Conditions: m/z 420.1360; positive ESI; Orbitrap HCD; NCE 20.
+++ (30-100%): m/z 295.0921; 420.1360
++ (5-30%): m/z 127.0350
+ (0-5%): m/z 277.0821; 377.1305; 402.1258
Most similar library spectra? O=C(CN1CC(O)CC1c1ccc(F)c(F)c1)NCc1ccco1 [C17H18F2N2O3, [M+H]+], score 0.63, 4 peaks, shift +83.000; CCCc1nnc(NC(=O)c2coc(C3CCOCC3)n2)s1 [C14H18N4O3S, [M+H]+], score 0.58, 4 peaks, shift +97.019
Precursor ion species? [M+H]+
Neutral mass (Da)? 419.1293
What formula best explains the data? C20H19F2N3O5
Parent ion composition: C20H20F2N3O5+
Major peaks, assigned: 377.1305 C19H19F2N2O4+, 277.0821 C13H13N2O5+
How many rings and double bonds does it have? 12
Please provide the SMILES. O=C(NCc1ccc(F)cc1F)c1cn2c(c(O)c1=O)C(=O)N1C(C)CCOC1C2
Exam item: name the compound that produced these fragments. Dolutegravir
